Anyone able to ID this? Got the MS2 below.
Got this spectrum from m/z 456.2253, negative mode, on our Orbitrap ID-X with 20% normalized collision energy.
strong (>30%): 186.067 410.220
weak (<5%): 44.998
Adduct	[M+HCOO]-
Neutral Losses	CH2O2 (formic acid from the adduct) to 410.220
Formula	C22H29N5O3
Smiles	CCC(CC)C(=O)N1CCC(NC(=O)Nc2ccc(Oc3cccnc3)nc2)CC1
